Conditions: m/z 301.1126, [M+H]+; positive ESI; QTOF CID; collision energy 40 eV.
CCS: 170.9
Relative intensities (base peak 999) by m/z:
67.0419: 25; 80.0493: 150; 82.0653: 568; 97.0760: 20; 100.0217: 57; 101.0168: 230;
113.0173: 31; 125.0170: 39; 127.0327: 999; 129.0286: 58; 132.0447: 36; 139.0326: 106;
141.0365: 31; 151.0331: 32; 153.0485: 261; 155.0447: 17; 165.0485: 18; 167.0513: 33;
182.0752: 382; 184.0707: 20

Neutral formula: C15H16N4OS
Structural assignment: n1ccsc1N1CCN(Cc2nc3ccccc3o2)CC1
